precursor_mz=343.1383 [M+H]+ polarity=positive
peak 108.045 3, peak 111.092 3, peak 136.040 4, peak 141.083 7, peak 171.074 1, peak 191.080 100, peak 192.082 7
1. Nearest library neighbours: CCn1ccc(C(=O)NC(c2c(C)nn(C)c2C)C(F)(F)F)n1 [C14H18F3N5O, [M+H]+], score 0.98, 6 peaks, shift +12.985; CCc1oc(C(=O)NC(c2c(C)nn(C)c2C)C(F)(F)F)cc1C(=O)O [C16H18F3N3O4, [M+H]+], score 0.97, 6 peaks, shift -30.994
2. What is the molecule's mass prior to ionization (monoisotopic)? 342.1304
3. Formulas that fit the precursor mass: C15H17F3N4O2 (+1.9 ppm), C18H24F2S2 (+6.6 ppm), C14H27FO4S2 (-7.2 ppm); 69 CHNOPSFCl formulas within 10 ppm
4. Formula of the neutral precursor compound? C15H17F3N4O2
5. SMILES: C1(c2ocnc2C(=O)NC(c2c(C)nn(C)c2C)C(F)(F)F)CC1
6. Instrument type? Bruker timsTOF Pro 2
7. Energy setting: 40 eV
8. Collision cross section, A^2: 179.2
